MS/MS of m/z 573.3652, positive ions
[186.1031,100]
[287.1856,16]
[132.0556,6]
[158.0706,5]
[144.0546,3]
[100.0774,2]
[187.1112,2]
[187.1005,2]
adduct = [2M+H]+
formula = C16H22N4O
fragments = 287.1856 C16H23N4O+; 186.1031 C11H12N3+; 132.0556 C7H6N3+
diagnostic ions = 100.0774 = methylene-morpholinium
groups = tertiary amine; nitrile; pyridine; piperidine; morpholine
smiles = CC1CN(C2CCN(c3ccc(C#N)nc3)CC2)CCO1
instrument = Bruker timsTOF Pro 2
collision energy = 60 eV
ccs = 229.9
